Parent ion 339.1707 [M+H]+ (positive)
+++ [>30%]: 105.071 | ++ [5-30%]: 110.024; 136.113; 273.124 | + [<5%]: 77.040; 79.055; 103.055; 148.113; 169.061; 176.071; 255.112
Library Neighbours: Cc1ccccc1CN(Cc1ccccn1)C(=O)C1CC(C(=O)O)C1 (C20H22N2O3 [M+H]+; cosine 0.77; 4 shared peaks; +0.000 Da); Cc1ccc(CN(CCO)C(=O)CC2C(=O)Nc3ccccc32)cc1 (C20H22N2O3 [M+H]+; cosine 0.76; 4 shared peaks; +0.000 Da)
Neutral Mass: 338.1630
Formula: C20H22N2O3
Precursor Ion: C20H23N2O3+
Fragments: 273.124 C15H17N2O3+; 136.113 C9H14N+; 110.024 C5H4NO2+; 105.071 C8H9+; 103.055 C8H7+; 79.055 C6H7+
Smiles: CN(CCc1ccccc1)C(=O)CN1C(=O)C2C3C=CC(C3)C2C1=O
Instrument: Bruker timsTOF Pro 2
Collision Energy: 40 eV
Ccs: 175.5
